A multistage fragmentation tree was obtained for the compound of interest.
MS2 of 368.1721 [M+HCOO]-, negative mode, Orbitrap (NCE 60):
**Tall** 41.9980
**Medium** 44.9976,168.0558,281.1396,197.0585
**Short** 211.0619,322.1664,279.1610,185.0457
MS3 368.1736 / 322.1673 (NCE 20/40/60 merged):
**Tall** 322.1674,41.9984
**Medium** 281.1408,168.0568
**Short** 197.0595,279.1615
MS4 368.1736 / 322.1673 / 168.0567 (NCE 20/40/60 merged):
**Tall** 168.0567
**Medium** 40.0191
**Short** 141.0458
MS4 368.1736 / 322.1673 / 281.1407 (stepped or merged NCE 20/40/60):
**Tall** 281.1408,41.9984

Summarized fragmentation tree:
C19H22N5O3-, minus CH2O2 gives C18H20N5O-, minus C8H14N2O gives C10H6N3-
C19H22N5O3-, minus CH2O2 gives C18H20N5O-, minus C2H3N gives C16H17N4O-
Formula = C18H21N5O
Smiles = Cc1nnc(-c2nnc(NCC3CCCCC3)c3ccccc23)o1
Name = N-(CYCLOHEXYLMETHYL)-4-(5-METHYL-1,3,4-OXADIAZOL-2-YL)PHTHALAZIN-1-AMINE
